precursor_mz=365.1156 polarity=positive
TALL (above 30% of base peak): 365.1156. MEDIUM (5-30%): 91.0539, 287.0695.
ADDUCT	[M+H]+
CANDIDATE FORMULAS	C10H23ClF2N6S2 (+0.3 ppm), C12H18ClF5N4O (-1.7 ppm), C20H17ClN4O (-2.1 ppm), C11H25ClN2O7S (+3.4 ppm), C12H24Cl2F2N4S (+4.5 ppm); 62 CHNOPSFCl formulas within 5 ppm
FORMULA	C20H17ClN4O
FRAGMENTS	287.0695 C14H12ClN4O+; 91.0539 C7H7+
SMILES	Cc1nn(Cc2ccccc2)c(=O)c2nn(-c3ccc(Cl)cc3)c(C)c12
NAME	6-benzyl-2-(4-chlorophenyl)-3,4-dimethyl-2,6-dihydro-7H-pyrazolo[3,4-d]pyridazin-7-one
INSTRUMENT	Orbitrap ID-X
COLLISION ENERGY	NCE 20
